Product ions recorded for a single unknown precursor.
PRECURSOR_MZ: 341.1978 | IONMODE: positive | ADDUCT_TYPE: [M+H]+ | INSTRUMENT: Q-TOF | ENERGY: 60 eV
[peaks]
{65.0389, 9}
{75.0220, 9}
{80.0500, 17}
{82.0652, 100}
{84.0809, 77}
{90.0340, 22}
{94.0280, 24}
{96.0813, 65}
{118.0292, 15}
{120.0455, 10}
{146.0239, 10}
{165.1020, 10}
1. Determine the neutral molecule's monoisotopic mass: 340.1899
2. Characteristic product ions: 84.0809 = tetrahydropyridinium (piperidine type)
3. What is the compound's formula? C19H24N4O2
4. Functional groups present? amide, secondary amine, benzene ring, piperidine
5. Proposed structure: CN(C)C(=O)c1cccc(NC(=O)c2cccn2C2CCNCC2)c1
6. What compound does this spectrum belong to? N-[3-(dimethylcarbamoyl)phenyl]-1-(piperidin-4-yl)-1H-pyrrole-2-carboxamide
